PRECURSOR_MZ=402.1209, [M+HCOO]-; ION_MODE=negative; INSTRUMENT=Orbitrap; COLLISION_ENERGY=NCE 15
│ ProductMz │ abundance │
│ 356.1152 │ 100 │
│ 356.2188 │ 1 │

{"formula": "C20H15N5O2", "fragments": "356.1152 C20H14N5O2-", "neutral_losses": "CH2O2 (formic acid from the adduct) to 356.1152", "smiles": "C#CCNC(=O)c1cc(-c2cccnc2)nc2c1cnn2Cc1ccco1"}
